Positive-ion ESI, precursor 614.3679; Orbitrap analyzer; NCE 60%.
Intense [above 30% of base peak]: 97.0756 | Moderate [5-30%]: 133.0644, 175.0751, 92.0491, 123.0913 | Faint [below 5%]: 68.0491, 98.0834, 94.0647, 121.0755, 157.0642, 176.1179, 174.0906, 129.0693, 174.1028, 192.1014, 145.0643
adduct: [M+H]+
formula: C36H47N5O4
precursor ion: C36H48N5O4+
fragments: 175.0751 C11H11O2+, 133.0644 C9H9O+, 123.0913 C7H11N2+, 97.0756 C5H9N2+, 92.0491 C6H6N+
class: Carboxylic acids and derivatives / Amino acids, peptides, and analogues
groups: amide; alcohol; tertiary amine; benzene ring; pyridine; piperazine
smiles: CC(C)(C)NC(=O)C1CN(Cc2cccnc2)CCN1CC(O)CC(Cc1ccccc1)C(=O)NC1c2ccccc2CC1O
name: indinavir
